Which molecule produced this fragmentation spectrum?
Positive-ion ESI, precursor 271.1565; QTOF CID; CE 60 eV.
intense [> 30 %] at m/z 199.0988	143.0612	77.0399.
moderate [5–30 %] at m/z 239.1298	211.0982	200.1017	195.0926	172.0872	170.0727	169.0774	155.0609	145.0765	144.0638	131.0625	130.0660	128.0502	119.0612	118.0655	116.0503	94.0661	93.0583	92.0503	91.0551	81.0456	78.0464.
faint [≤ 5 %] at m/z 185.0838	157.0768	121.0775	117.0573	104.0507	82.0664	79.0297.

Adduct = [M+H]+
Fragments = 199.0988 C11H11N4+, 143.0612 C9H7N2+, 77.0399 C6H5+
Formula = C15H18N4O
Rdbe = 9
Groups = alcohol, aniline nitrogen, benzene ring, pyrrolidine, pyrimidine
Smiles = OCC1CCN(c2cc(Nc3ccccc3)ncn2)C1
